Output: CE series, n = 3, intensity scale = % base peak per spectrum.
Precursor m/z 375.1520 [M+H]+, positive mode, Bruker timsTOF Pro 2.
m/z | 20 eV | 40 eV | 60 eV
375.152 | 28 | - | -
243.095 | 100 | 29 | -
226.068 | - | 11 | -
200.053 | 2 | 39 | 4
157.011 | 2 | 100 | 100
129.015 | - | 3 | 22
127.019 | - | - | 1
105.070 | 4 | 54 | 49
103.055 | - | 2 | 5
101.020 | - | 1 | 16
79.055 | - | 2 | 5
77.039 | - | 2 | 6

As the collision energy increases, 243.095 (C11H13F2N2O2+) gives way to 157.011 (C7H3F2O2+) as the dominant ion.
formula: C20H20F2N2O3
smiles: Cc1ccc(CC(=O)N2CCN(C(=O)c3c(F)ccc(O)c3F)CC2)cc1
